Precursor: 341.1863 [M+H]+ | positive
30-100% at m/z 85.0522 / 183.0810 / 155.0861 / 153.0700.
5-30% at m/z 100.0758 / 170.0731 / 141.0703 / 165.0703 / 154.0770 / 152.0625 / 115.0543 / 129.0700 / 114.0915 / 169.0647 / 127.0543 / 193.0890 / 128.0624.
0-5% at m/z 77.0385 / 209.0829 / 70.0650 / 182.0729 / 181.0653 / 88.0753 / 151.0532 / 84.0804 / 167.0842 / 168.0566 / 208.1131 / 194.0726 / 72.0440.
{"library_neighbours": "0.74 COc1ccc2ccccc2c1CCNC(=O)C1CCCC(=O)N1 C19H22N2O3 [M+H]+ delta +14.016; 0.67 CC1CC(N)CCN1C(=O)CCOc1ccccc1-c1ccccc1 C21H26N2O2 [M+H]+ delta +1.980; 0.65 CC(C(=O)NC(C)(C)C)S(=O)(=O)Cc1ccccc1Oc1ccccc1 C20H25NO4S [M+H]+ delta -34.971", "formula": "C20H24N2O3", "precursor_ion": "C20H25N2O3+", "fragments": "183.0810 C13H11O+; 170.0731 C12H10O+; 165.0703 C13H9+; 155.0861 C12H11+; 153.0700 C12H9+; 141.0703 C11H9+; 100.0758 C5H10NO+; 85.0522 C4H7NO+", "groups": "amide, tertiary amine, benzene ring, morpholine", "smiles": "O=C(COc1ccc(-c2ccccc2)cc1)NCCN1CCOCC1", "instrument": "Bruker timsTOF Pro 2", "collision_energy": "60 eV", "ccs": "192.4"}
